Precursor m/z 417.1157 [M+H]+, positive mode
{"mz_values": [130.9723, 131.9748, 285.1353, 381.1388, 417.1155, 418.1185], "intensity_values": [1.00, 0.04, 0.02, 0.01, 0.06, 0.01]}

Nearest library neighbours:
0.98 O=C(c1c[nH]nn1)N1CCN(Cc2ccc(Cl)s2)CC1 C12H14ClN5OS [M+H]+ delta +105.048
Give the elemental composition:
C20H21ClN4O2S
For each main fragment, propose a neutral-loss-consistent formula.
130.9723 C5H4ClS+
Degrees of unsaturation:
12
Report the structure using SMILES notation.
O=C(CCc1nc(-c2ccccc2)no1)N1CCN(Cc2ccc(Cl)s2)CC1
MS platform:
Bruker timsTOF Pro 2
Collision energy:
20 eV
Collision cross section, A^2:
193.7
